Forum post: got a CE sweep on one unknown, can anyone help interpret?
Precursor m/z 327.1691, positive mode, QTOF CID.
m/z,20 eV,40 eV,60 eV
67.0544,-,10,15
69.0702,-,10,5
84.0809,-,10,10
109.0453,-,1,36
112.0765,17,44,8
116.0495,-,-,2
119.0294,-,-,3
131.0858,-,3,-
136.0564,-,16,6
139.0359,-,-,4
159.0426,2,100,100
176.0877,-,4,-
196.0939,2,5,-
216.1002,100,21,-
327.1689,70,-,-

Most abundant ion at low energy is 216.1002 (C11H13F3N+); at high energy it is 159.0426 (C8H6F3+).
Which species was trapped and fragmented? [M+H]+
Fragment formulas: 216.1002 C11H13F3N+; 159.0426 C8H6F3+; 112.0765 C6H10NO+; 109.0453 C7H6F+; 67.0544 C5H7+
What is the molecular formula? C17H21F3N2O
Give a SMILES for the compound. NC1CCC(C(=O)N(Cc2ccccc2C(F)(F)F)C2CC2)C1
